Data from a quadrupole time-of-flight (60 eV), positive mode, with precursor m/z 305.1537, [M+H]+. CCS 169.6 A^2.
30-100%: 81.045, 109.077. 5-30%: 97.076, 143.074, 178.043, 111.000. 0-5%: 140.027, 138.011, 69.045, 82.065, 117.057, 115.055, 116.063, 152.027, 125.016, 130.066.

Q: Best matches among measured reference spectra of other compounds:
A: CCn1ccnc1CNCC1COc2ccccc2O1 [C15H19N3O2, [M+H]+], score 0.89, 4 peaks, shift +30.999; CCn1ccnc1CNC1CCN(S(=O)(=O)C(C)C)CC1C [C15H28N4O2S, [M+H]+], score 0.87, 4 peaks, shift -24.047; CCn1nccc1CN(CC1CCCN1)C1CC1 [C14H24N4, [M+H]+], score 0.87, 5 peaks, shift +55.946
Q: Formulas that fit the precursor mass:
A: C13H22ClFN4O (-0.6 ppm), C16H21ClN4 (+3.1 ppm), C10H23ClF2N4O2 (-4.4 ppm), C17H16N6 (+9.1 ppm); 29 CHNOPSFCl formulas within 10 ppm
Q: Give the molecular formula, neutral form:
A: C16H21ClN4
Q: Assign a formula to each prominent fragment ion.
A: 178.043 C10H9ClN+, 143.074 C10H9N+, 140.027 C7H7ClN+, 138.011 C7H5ClN+, 111.000 C6H4Cl+, 109.077 C6H9N2+, 97.076 C5H9N2+, 81.045 C4H5N2+
Q: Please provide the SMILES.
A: CCn1ccnc1CNC1CCN(c2cccc(Cl)c2)C1
Q: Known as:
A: 1-(3-chlorophenyl)-N-[(1-ethyl-1H-imidazol-2-yl)methyl]pyrrolidin-3-amine
